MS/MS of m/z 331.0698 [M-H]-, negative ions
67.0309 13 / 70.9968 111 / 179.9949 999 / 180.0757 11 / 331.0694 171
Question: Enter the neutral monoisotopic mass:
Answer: 332.0766
Question: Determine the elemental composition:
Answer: C15H16N4OS2
Question: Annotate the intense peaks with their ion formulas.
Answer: 179.9949 C8H6NS2-
Question: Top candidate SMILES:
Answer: Cc1nc(-c2ccsc2)sc1C(=O)NC(C)Cn1ccnc1
Question: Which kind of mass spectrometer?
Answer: Bruker timsTOF Pro 2
Question: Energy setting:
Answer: 20 eV
Question: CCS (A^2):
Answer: 182.9
